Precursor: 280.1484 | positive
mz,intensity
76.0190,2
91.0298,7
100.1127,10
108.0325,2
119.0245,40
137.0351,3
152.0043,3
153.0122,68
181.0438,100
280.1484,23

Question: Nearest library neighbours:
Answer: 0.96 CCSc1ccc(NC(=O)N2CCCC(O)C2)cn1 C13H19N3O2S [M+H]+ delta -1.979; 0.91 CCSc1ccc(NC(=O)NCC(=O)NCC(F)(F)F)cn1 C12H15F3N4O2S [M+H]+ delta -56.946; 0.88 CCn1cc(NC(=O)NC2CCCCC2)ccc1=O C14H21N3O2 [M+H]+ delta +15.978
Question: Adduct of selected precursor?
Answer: [M+H]+
Question: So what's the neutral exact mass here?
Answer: 279.1405
Question: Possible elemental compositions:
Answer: C14H21N3OS (+2.1 ppm), C11H19F6N (-3.7 ppm), C19H18FN (-4.3 ppm), C6H17F4N7O (-7.0 ppm); 17 CHNOPSFCl formulas within 10 ppm
Question: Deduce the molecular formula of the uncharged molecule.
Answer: C14H21N3OS
Question: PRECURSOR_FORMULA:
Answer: C14H22N3OS+
Question: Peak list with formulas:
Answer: 181.0438 C8H9N2OS+; 153.0122 C6H5N2OS+; 119.0245 C6H3N2O+; 100.1127 C6H14N+; 91.0298 C5H3N2+
Question: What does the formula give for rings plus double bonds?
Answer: 6
Question: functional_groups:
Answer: urea; thioether; pyridine
Question: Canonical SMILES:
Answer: C1CCCCN(C(=O)Nc2ccc(SCC)nc2)C1
Question: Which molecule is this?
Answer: N-[6-(ethylsulfanyl)pyridin-3-yl]azepane-1-carboxamide
Question: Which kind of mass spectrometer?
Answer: Bruker timsTOF Pro 2
Question: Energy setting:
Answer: stepped 20/40/60 eV
Question: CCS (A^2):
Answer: 172.4
